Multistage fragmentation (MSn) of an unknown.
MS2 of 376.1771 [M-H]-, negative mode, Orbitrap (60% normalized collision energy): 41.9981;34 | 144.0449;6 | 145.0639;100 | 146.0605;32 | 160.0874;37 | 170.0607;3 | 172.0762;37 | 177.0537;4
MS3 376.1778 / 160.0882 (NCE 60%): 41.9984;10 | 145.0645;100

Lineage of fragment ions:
C21H22N5O2-, minus C12H12N2O2 gives C9H10N3-
{"formula": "C21H23N5O2", "smiles": "Cc1nc2c(cc1C(=O)NC(C)c1ccc3c(c1)CCC(=O)N3)c(C)nn2C"}
